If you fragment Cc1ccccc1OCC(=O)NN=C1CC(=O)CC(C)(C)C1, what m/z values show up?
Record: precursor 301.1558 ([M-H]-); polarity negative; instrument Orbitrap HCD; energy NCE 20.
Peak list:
big peaks [30-100%]: [301.155 [C17H21N2O3-], 137.096, 107.050 [C7H7O-]]
mid-size peaks [5-30%]: [165.091, 123.081 [C8H11O-]]
small peaks [0-5%]: [193.097 [C10H13N2O2-]]
